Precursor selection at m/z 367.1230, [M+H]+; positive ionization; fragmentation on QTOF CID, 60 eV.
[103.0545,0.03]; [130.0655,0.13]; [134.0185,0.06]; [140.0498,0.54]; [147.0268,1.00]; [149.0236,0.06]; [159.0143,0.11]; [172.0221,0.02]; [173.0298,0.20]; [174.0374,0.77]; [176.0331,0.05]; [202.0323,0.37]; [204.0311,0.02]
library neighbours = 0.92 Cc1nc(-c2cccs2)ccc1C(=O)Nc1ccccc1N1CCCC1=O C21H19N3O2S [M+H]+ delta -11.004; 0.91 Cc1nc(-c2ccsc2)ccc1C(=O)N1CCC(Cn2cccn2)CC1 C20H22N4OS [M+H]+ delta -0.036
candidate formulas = C16H25ClFO4P (-1.6 ppm), C19H18N4O2S (+1.8 ppm), C12H23N4O5PS (+8.3 ppm), C11H25ClF2N4OS2 (+8.4 ppm); 123 CHNOPSFCl formulas within 10 ppm
formula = C19H18N4O2S
precursor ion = C19H19N4O2S+
smiles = C(NC(N)=O)c1ccc(NC(=O)c2ccc(-c3cccs3)nc2C)cc1
